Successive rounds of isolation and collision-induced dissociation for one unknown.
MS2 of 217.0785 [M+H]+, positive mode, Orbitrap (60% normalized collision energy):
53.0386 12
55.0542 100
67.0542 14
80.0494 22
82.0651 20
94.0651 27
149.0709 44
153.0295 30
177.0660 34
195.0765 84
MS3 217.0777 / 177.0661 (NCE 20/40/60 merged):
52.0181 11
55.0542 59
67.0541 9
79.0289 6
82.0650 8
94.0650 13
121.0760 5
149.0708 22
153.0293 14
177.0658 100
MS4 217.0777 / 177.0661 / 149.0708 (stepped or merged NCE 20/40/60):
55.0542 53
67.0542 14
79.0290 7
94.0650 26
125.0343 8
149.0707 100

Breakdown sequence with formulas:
C9H11F2N2O2+, minus F2H2 gives C9H9N2O2+, minus CO gives C8H9N2O+
Neutral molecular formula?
C9H10F2N2O2
Tentative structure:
O=C(O)c1c(C(F)F)nc2n1CCCC2
